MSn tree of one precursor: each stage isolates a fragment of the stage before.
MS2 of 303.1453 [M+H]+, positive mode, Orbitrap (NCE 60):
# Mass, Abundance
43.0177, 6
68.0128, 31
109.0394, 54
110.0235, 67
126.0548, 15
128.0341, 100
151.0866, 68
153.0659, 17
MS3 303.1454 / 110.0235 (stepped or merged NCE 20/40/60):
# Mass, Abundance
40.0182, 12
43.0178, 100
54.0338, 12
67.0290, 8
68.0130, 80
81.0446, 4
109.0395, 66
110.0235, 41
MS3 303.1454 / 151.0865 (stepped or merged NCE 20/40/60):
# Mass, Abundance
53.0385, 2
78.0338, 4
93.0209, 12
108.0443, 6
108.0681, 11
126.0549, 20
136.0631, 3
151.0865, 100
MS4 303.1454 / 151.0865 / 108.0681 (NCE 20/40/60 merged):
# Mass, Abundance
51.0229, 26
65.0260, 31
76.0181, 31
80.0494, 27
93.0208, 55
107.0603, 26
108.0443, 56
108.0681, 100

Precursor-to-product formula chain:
C15H19N4O3+, minus C10H15N3O gives C5H4NO2+
C15H19N4O3+, minus C7H8N2O2 gives C8H11N2O+, minus C2H3O gives C6H8N2+
- Predicted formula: C15H18N4O3
- Molecular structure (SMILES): COc1ccnc(N2CCN(C(=O)c3ncoc3C)CC2)c1
